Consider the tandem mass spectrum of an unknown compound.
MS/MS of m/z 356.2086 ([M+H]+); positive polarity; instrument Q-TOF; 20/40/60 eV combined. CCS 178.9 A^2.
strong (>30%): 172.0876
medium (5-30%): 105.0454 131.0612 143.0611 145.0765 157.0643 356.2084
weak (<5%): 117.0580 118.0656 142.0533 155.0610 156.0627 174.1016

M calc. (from [M+H]+): 356.2086 - 1.0073 = 355.2013 Da
Accurate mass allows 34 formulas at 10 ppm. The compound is C19H25N5O2 (+1.4 ppm, 10 rings plus double bonds).
Diagnostic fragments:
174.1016 C10H12N3+, loss of C9H14N2O2
172.0876 C10H10N3+, loss of C9H16N2O2
155.0610 C10H7N2+, loss of C9H19N3O2
145.0765 C9H9N2+, loss of C10H17N3O2
143.0611 C9H7N2+, loss of C10H19N3O2
131.0612 C8H7N2+, loss of C11H19N3O2
105.0454 C6H5N2+, loss of C13H21N3O2
These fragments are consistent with 1-{[1-methyl-3-(pyridin-3-yl)-1H-pyrazol-4-yl]methyl}-4-(oxolane-2-carbonyl)piperazine, C19H25N5O2 (N1(C(=O)C2CCCO2)CCN(Cc2cn(C)nc2-c2cccnc2)CC1).
